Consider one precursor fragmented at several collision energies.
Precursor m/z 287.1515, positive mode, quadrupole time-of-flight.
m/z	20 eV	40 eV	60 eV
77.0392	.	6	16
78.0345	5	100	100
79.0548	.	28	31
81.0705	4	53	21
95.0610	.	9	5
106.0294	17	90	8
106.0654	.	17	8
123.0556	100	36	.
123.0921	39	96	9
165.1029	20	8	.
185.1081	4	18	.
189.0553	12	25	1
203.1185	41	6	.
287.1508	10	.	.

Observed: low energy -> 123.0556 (C6H7N2O+) base peak; high energy -> 78.0345 (C5H4N+) base peak.
Which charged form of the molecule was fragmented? [M+H]+
Can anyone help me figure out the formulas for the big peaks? 203.1185 C12H15N2O+; 185.1081 C12H13N2+; 165.1029 C9H13N2O+; 123.0921 C7H11N2+; 123.0556 C6H7N2O+; 106.0654 C7H8N+; 106.0294 C6H4NO+; 81.0705 C6H9+
Identify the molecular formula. C15H18N4O2
Give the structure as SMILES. Cc1nc(C2(NC(=O)c3ccccn3)CCCCC2)no1
Name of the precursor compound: N-[1-(5-methyl-1,2,4-oxadiazol-3-yl)cyclohexyl]pyridine-2-carboxamide
